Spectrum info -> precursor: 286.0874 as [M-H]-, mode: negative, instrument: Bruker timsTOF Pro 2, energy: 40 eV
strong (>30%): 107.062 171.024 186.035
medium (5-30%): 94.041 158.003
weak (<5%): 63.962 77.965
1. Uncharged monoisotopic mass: 287.0940
2. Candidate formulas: C11H23ClFNS2 (+0.8 ppm), C11H17N3O4S (+2.4 ppm), C10H20Cl2FN3O (-7.2 ppm), C8H21N3O4S2 (-9.3 ppm), C15H9N7 (+9.5 ppm); 37 CHNOPSFCl formulas within 10 ppm
3. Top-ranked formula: C11H17N3O4S
4. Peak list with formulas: 186.035 C6H8N3O2S-; 171.024 C6H7N2O2S-; 158.003 C4H4N3O2S-; 107.062 C6H7N2-
5. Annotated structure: c1(S(=O)(=O)NC(C(=O)O)C(C)C)cnc2n1CCC2
6. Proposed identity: 3-methyl-2-{5H,6H,7H-pyrrolo[1,2-a]imidazole-3-sulfonamido}butanoic acid
